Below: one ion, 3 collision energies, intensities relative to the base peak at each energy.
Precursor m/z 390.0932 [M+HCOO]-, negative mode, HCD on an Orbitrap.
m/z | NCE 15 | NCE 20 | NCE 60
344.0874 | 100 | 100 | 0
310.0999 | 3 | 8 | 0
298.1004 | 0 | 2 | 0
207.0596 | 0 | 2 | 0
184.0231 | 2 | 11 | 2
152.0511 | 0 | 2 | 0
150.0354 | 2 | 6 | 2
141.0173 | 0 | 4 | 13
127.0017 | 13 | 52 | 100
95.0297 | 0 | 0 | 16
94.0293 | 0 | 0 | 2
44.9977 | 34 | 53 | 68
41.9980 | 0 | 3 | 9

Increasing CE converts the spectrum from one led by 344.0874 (C17H15FN3O2S-) to one led by 127.0017 (C6H4FS-).
1. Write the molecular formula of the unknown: C17H16FN3O2S
2. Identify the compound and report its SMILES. c1cnn(C)c1-c1ccc(CNC(=O)CSc2ccc(F)cc2)o1
